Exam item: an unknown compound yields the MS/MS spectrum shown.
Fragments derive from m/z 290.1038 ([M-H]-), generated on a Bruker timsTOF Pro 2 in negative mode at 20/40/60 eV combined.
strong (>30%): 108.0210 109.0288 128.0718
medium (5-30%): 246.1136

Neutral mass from [M-H]-: 290.1038 + 1.0073 = 291.1111 Da.
10 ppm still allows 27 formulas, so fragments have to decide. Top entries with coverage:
C8H17N7O3S -1.0 ppm, 100%
C15H17NO5 +1.4 ppm, 100%
C12H18FNO6 -2.5 ppm, 100%
Equal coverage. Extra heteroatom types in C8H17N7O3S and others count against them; C15H17NO5 stands (+1.4 ppm, RDBE 8).
With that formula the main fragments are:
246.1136 C14H16NO3-, loss of carbon dioxide (CO2)
128.0718 C6H10NO2-, loss of C9H6O3
109.0288 C6H5O2-, loss of C9H11NO3
108.0210 C6H4O2-, loss of C9H12NO3
Note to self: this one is C(=O)(O)CN(CC1CC1)C(=O)C1COc2ccccc2O1, C15H17NO5.
Similar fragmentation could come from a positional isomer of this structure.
